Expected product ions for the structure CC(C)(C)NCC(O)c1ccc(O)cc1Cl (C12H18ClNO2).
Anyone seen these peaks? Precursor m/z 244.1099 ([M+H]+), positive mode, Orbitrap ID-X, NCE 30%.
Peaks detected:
<peaks>
[57.070 7]
[134.060 21]
[170.037 100]
</peaks>
